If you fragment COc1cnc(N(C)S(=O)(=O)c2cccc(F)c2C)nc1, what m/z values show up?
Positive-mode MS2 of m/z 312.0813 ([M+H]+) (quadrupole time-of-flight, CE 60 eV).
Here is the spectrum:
strong (>30%): 96.0561 110.0479 111.0557
medium (5-30%): 69.0453 109.0426 124.0510 138.0666
weak (<5%): 68.0376 80.0377 81.0454 97.0402 123.0433
Collision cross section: 163.4
